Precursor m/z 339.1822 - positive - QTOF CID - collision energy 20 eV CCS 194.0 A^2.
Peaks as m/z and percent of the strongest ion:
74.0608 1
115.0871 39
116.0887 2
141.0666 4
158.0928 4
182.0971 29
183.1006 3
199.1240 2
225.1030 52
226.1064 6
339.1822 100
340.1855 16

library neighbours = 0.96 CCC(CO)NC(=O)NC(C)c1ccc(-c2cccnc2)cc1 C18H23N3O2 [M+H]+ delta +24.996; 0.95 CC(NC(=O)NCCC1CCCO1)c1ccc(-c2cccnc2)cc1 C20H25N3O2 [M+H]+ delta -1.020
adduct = [M+H]+
formula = C19H22N4O2
fragments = 225.1030 C14H13N2O+, 182.0971 C13H12N+, 158.0928 C6H12N3O2+, 141.0666 C6H9N2O2+, 115.0871 C5H11N2O+
smiles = CC(=O)NC1CN(C(=O)NC(C)c2ccc(-c3ccncc3)cc2)C1
